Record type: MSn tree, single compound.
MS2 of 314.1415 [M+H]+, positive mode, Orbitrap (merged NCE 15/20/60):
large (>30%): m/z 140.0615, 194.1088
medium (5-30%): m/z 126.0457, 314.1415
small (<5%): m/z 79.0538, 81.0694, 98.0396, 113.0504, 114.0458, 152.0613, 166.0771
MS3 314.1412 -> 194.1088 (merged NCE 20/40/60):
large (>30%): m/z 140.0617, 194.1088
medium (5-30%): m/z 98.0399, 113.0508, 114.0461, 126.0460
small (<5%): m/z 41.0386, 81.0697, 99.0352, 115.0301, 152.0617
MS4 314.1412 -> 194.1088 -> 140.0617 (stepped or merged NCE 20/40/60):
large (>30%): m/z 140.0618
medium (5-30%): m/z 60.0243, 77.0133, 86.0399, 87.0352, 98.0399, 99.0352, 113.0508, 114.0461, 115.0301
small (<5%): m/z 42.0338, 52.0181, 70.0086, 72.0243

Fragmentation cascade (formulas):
C16H17FN5O+ -(C6H4N2O)-> C10H13FN3+ -(C4H6)-> C6H7FN3+
- Identify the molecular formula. C16H16FN5O
- Which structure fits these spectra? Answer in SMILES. N#Cc1ccnc(OCC2CCCN(c3ncc(F)cn3)C2)c1
